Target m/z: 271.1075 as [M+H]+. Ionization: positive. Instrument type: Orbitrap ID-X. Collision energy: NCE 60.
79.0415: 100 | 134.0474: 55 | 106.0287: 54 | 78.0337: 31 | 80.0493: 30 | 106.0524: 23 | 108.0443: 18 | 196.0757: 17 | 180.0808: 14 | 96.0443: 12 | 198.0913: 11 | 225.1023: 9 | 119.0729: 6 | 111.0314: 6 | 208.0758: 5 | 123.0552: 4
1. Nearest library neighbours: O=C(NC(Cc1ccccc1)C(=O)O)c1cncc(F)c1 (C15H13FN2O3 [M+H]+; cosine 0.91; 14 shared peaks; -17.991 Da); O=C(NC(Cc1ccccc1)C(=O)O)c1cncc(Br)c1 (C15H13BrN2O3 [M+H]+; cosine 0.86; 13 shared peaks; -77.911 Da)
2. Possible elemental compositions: C15H14N2O3 (-0.8 ppm), C12H18ClF3O (+1.5 ppm), C7H16ClFN6O2 (-1.9 ppm), C11H18F3O2P (+2.1 ppm), C10H15ClN6O (+2.4 ppm); 15 CHNOPSFCl formulas within 5 ppm
3. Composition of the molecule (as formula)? C15H14N2O3
4. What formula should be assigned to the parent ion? C15H15N2O3+
5. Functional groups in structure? carboxylic acid; amide; benzene ring; pyridine
6. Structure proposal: O=C(NC(Cc1ccccc1)C(=O)O)c1cccnc1
